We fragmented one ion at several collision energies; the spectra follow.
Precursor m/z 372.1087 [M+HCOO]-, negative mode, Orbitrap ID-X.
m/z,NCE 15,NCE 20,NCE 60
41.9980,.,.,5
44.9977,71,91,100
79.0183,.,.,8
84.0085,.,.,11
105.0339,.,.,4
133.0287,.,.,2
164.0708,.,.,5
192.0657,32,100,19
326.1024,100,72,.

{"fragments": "326.1024 C18H16NO5-, 192.0657 C10H10NO3-, 84.0085 C3H2NO2-", "formula": "C18H17NO5", "smiles": "COc1cccc(C(=O)NCC(O)c2ccc(-c3ccco3)o2)c1"}
